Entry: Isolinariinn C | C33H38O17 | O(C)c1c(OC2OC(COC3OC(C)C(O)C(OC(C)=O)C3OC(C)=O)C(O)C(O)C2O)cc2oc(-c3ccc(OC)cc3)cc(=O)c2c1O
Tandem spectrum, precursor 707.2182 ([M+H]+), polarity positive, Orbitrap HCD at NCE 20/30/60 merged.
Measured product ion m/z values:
83.049 | 4 <C5H7O+>
85.028 | 7 <C4H5O2+>
111.044 | 3 <C6H7O2+>
129.055 | 2 <C6H9O3+>
168.006 | 7 <C7H4O5+>
171.065 | 29 <C8H11O4+>
300.063 | 65 <C16H12O6+>
315.087 | 100 <C17H15O6+>
